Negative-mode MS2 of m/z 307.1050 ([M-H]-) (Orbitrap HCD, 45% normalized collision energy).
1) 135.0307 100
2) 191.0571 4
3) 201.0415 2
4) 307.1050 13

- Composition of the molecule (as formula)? C13H16N4O5
- Likely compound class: Nucleosides, nucleotides, and analogues > Purine nucleosides
- Molecule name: 2',3'-O-Isopropylideneinosine
- SMILES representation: CC1(C)OC2C(CO)OC(n3cnc4c(=O)nc[nH]c43)C2O1
